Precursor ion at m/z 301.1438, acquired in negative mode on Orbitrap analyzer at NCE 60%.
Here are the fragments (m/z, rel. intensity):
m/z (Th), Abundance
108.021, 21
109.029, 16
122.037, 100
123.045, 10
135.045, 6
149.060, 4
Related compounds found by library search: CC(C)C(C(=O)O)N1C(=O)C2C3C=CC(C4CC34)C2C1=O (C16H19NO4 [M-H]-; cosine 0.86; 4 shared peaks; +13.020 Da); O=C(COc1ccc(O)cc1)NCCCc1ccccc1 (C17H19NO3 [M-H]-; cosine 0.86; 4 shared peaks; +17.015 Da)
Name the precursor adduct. [M-H]-
Mass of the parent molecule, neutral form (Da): 302.1518
Formula: C18H22O4
Exercise: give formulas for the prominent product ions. 122.037 C7H6O2-; 109.029 C6H5O2-; 108.021 C6H4O2-
Write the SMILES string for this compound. CC(Cc1ccc(O)c(O)c1)C(C)Cc1ccc(O)c(O)c1
Assigned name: Masoprocol
Primary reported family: Zygophyllaceae
